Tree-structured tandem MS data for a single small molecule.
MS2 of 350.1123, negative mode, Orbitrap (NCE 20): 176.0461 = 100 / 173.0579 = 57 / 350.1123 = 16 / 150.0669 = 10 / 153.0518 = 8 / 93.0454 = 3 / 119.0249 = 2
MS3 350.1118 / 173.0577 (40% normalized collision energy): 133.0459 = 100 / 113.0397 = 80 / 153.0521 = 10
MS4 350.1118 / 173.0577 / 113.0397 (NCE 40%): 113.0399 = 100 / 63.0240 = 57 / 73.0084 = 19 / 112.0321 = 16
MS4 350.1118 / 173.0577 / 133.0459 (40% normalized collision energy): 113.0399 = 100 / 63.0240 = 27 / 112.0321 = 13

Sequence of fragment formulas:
C17H15F3N3O2-, minus C8H7N3O2 gives C9H8F3-, minus F3H3 gives C9H5-
C17H15F3N3O2-, minus C8H7N3O2 gives C9H8F3-, minus F2H2 gives C9H6F-
{"adduct": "[M-H]-", "formula": "C17H16F3N3O2", "smiles": "CNC(=O)c1ccc(NC(=O)C(C)c2ccc(C(F)(F)F)cc2)nc1", "name": "N-methyl-6-{2-[4-(trifluoromethyl)phenyl]propanamido}pyridine-3-carboxamide"}
